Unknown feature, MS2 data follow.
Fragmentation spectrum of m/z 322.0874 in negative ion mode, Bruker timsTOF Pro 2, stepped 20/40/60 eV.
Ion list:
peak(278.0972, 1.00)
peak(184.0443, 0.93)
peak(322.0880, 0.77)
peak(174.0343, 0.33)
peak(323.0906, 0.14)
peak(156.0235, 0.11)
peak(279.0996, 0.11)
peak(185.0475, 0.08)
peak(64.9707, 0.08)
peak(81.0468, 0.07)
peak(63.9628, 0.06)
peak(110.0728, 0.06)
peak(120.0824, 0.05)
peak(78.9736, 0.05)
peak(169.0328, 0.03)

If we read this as [M-H]-, the neutral should be 322.0874 + 1.0073 = 323.0947 Da.
10 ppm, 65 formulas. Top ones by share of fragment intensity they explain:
C11H18FN3O5S -1.4 ppm, 92%
C14H17N3O4S +2.2 ppm, 92%
C12H22NO5PS -3.0 ppm, 92%
C13H22ClNO4S -3.5 ppm, 90%
Candidate C14H17N3O4S preferred (+2.2 ppm, RDBE 8); candidates such as C11H18FN3O5S achieve the same coverage only with more heteroatom kinds.
Fragment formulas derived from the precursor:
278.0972 C13H16N3O2S-, loss of carbon dioxide (CO2)
184.0443 C8H10NO2S-, loss of C6H6N2O2
174.0343 C5H8N3O2S-, loss of C9H8O2
156.0235 C5H6N3OS-, loss of C9H10O3
64.9707 HO2S-, loss of C14H15N3O2
Structural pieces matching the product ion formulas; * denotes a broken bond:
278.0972 *c1cc(C)c(C)c(S(=O)(=O)NCc2cnn(C)c2)c1
184.0443 *NS(=O)(=O)c1cc(*)cc(C)c1C
174.0343 *S(=O)(=O)NCc1cnn(C)c1
Best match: Cc1cc(C(=O)O)cc(S(=O)(=O)NCc2cnn(C)c2)c1C [C14H17N3O4S]
